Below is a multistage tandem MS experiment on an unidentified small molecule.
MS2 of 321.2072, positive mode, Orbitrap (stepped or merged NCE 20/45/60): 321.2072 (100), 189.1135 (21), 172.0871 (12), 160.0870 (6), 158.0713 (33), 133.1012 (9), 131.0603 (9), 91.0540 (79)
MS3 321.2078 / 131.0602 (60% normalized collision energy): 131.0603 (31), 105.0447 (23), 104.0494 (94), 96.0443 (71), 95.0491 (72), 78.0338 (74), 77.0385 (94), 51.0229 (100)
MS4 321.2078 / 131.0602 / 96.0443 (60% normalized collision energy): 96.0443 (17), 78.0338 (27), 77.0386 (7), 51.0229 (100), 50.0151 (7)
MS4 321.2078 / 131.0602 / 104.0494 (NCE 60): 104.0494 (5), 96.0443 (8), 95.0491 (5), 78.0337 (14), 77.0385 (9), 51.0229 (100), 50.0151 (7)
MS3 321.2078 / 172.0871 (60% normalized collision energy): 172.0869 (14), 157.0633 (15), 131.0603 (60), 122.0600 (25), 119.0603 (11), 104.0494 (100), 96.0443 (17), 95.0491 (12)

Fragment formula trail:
C20H25N4+, minus C10H15N gives C10H10N3+
1. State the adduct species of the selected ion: [M+H]+
2. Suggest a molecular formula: C20H24N4
3. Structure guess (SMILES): Cc1nccn1-c1ncccc1CNC(c1ccccc1)C(C)C
